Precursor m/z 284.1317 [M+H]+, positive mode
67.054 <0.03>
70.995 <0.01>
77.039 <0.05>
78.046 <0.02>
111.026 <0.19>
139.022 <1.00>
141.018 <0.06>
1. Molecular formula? C14H21NO3S
2. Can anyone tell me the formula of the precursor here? C14H22NO3S+
3. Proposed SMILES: CC(C)(C)C(NC(=O)c1cc(C)sc1C)C(=O)OC
4. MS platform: Bruker timsTOF Pro 2
5. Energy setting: 40 eV
6. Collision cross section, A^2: 164.9
